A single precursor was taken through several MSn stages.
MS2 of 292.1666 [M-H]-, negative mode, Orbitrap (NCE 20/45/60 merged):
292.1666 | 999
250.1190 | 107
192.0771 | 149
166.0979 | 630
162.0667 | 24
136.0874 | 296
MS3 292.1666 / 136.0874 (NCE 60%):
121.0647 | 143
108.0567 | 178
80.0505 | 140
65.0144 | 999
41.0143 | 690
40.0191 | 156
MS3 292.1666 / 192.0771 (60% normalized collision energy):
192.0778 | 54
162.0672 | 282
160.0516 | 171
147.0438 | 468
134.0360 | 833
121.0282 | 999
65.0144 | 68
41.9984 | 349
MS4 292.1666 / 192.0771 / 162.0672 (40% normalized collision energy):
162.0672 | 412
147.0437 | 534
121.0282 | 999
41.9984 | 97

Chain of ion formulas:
C15H22N3O3-, minus C8H12O3 gives C7H10N3-
C15H22N3O3-, minus C6H12O gives C9H10N3O2-, minus CH2O gives C8H8N3O-
formula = C15H23N3O3
smiles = CC1CC(C)C(C(=O)Nc2cc(C3CCCOC3)[nH]n2)O1
name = 3,5-dimethyl-N-[5-(oxan-3-yl)-1H-pyrazol-3-yl]oxolane-2-carboxamide
